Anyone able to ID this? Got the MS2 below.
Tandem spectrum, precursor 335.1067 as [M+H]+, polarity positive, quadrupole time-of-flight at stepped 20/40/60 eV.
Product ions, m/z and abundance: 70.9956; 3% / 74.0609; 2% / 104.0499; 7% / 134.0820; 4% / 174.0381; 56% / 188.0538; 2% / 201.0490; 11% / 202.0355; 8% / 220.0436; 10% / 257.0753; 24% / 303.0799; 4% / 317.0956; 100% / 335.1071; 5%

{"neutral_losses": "H2O (water) to 317.0956; CH4O (methanol) to 303.0799", "formula": "C16H18N2O4S", "smiles": "COC(=O)C(C)(CO)NC(=O)Cc1csc(-c2ccccc2)n1"}
